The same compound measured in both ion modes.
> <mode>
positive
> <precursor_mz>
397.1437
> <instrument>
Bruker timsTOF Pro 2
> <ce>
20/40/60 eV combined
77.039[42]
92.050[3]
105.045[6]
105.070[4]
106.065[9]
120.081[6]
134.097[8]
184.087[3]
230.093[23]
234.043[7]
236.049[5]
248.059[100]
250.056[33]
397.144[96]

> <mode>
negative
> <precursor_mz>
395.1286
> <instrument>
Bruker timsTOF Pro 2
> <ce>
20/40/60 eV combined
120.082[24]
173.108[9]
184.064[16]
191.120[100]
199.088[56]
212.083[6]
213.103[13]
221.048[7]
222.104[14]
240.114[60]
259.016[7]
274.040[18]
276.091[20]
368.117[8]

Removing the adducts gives 396.1364 from 397.1437 as [M+H]+, 396.1359 from 395.1286 as [M-H]-.
- Elemental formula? C21H21ClN4O2
- Key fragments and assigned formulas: from the [M-H]- precursor, 274.040 C13H9ClN3O2-; 199.088 C12H11N2O-; 191.120 C11H15N2O-; 173.108 C11H13N2-; 120.082 C8H10N-
- Annotated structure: Cc1cccc(C)c1NC(=O)CN(C)c1cnn(-c2ccccc2)c(=O)c1Cl
